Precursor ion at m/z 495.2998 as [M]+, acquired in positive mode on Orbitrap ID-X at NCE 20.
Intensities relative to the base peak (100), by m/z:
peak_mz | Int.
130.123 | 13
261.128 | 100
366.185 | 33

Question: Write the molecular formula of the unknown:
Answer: C33H39N2O2+
Question: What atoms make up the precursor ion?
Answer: C33H39N2O2+
Question: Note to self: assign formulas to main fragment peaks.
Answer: 366.185 C26H24NO+, 261.128 C19H17O+, 130.123 C7H16NO+
Question: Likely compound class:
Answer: Benzene and substituted derivatives / Anilides
Question: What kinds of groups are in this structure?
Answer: amide; quaternary ammonium; benzene ring
Question: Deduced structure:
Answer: C1CCC(C(=O)Nc2ccc(C[N+](C)(C)C3CCOCC3)cc2)=Cc2cc(-c3ccc(C)cc3)ccc21
